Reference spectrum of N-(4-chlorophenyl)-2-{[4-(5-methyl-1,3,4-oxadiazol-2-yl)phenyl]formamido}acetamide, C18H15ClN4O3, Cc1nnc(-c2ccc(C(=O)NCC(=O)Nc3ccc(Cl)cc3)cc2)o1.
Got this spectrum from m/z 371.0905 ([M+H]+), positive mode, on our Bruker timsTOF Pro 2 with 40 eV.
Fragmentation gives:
90.0342: 0.028 (C6H4N+); 118.0305: 0.046 (C7H4NO+); 146.0163: 0.026; 146.0243: 0.075; 159.0513: 0.028; 159.0544: 0.045 (C9H7N2O+); 160.0408: 0.023 (C9H6NO2+); 160.0623: 0.075; 187.0496: 1.000 (C10H7N2O2+); 188.0583: 0.031; 216.0792: 0.026
